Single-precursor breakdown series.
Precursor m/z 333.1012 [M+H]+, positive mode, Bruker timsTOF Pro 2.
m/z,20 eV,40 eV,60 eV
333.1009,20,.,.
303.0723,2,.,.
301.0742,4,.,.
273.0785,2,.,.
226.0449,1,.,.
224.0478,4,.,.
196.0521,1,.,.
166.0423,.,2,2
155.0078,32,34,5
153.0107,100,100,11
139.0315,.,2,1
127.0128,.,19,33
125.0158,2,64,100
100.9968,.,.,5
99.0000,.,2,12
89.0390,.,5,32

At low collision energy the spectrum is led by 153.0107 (C8H6ClO+); at high energy, 125.0158 (C7H6Cl+) takes over.
Which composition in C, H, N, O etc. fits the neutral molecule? C17H17ClN2O3
Structure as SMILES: COC(=O)CN(C(=O)c1cc(C)cc(Cl)c1)c1cccc(C)n1
Name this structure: methyl 2-[1-(3-chloro-5-methylphenyl)-N-(6-methylpyridin-2-yl)formamido]acetate
